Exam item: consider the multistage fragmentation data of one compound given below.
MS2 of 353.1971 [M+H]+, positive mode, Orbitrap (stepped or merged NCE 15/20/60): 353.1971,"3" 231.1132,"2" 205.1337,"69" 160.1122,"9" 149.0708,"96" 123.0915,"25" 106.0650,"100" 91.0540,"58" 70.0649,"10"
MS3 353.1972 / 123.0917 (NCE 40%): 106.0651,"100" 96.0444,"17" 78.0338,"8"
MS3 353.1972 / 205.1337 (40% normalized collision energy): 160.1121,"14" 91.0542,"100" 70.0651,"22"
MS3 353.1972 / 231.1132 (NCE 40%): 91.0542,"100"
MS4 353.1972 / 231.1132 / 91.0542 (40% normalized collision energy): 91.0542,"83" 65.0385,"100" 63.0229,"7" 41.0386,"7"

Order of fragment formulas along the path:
C20H25N4O2+, minus C13H14N2O2 gives C7H11N2+
C20H25N4O2+, minus C8H8N2O gives C12H17N2O+
C20H25N4O2+, minus C7H10N2 gives C13H15N2O2+, minus C6H8N2O2 gives C7H7+
Q: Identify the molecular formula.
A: C20H24N4O2
Q: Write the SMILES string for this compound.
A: CC(NC(=O)NC1CCCN(Cc2ccccc2)C1=O)c1ccccn1
